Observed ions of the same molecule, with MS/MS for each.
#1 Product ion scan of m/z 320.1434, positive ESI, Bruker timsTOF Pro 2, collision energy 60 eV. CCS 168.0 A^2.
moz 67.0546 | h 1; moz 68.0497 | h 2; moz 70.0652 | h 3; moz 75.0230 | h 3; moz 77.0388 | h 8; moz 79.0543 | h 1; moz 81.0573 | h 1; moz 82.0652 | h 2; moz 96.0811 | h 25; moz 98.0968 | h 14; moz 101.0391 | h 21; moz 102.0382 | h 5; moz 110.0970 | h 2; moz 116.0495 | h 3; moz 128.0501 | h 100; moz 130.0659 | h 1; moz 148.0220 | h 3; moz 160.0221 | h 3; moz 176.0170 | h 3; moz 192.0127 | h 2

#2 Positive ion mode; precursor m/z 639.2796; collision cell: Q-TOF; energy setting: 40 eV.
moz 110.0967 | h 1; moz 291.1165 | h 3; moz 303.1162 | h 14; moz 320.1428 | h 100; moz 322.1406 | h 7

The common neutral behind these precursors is 319.1361 from 320.1434 as [M+H]+; 319.1362 from 639.2796 as [2M+H]+.
Chemical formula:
C16H21N3O2S
Exercise: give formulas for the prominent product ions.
from the [2M+H]+ precursor, 320.1428 C16H22N3O2S+, 303.1162 C16H19N2O2S+
SMILES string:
N1(S(=O)(=O)c2cccc3cccnc23)CCCC(C)C1CN
